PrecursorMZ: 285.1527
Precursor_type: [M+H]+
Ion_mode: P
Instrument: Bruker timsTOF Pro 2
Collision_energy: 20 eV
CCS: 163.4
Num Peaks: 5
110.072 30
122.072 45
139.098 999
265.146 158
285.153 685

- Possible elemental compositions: C12H25FO4S (-1.2 ppm), C13H18F2N4O (+2.0 ppm), C10H25ClN4OS (+5.9 ppm), C8H21FN6O2S (+8.3 ppm); 19 CHNOPSFCl formulas within 10 ppm
- Chemical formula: C13H18F2N4O
- Annotate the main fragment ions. 265.146 C13H18FN4O+, 139.098 C6H11N4+, 122.072 C6H8N3+
- SMILES: n1cn(C2CC2)c(CNC(=O)C2CCCC(F)(F)C2)n1
